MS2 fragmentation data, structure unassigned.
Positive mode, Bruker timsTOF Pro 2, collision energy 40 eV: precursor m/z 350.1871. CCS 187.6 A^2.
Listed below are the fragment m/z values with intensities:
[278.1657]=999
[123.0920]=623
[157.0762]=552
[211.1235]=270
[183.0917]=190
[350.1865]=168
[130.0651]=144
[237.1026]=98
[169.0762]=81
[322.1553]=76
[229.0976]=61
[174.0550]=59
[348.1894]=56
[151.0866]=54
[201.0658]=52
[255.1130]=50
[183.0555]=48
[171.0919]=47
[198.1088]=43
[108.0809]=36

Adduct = [M+H]+
Formula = C21H23N3O2
Smiles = CCOC(=O)c1cnc2ccccc2c1N1CCC(n2cccc2)CC1
